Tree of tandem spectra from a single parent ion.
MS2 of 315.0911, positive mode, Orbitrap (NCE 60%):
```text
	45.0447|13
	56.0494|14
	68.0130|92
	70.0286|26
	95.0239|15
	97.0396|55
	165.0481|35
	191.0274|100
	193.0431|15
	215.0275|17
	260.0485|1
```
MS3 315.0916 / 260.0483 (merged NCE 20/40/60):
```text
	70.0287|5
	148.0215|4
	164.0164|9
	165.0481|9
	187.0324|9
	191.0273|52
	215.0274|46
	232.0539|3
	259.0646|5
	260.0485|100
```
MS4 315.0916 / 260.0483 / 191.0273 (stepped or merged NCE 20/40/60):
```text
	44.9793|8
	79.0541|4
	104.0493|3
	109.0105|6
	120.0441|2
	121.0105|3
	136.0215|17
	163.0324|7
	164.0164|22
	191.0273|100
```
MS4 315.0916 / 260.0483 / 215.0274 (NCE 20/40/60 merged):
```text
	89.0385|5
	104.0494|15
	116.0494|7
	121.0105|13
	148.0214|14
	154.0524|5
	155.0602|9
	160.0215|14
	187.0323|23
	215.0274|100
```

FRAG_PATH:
C15H15N4O2S+, minus C3H5N gives C12H10N3O2S+, minus C3H3NO gives C9H7N2OS+
C15H15N4O2S+, minus C3H5N gives C12H10N3O2S+, minus CH3NO gives C11H7N2OS+
Adduct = [M+H]+
Formula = C15H14N4O2S
Smiles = CCOc1cc(C(=O)Nc2nc3c(C)cccc3s2)ncn1
